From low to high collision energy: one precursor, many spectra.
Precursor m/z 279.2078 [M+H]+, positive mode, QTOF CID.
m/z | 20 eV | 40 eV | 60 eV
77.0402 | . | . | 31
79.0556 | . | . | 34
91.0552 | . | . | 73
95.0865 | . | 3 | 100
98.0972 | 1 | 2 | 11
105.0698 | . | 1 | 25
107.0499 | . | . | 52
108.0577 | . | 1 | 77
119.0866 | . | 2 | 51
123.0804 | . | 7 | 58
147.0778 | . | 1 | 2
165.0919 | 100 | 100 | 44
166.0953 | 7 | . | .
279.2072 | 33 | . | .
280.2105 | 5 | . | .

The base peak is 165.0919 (C10H13O2+) when the collision energy is low and 95.0865 (C7H11+) when it is high.
FORMULA: C16H26N2O2
SMILES: c1(C(C)(C)C)cc(C(=O)N2CCC(CN)CC2)c(C)o1
NAME: 1-[1-(5-tert-butyl-2-methylfuran-3-carbonyl)piperidin-4-yl]methanamine
